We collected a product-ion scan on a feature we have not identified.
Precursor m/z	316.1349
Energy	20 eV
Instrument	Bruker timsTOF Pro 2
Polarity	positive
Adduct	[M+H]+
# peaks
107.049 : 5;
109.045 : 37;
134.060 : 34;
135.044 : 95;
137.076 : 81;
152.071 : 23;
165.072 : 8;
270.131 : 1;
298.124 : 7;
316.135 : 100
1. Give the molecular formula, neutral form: C18H18FNO3
2. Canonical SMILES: CC(Cc1cccc(F)c1)C(=O)NCc1ccc(C(=O)O)cc1
